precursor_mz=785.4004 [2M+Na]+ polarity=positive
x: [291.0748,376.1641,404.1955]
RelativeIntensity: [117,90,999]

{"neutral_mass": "381.2052", "formula": "C22H27N3O3", "fragments": "404.1955 C22H27N3NaO3+; 376.1641 C20H23N3NaO3+; 291.0748 C15H12N2NaO3+", "smiles": "CN(C(=O)c1ccccc1NC(=O)c1coc(C2CCC2)n1)C1CCCCC1", "instrument": "Bruker timsTOF Pro 2", "collision_energy": "60 eV", "ccs": "290.1"}
